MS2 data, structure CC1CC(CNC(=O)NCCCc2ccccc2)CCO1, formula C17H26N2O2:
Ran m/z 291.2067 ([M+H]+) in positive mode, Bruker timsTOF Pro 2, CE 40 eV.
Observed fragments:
mz,intensity
95.086,100
91.055,57
67.055,15
93.071,13
113.097,12
117.071,11
130.123,8
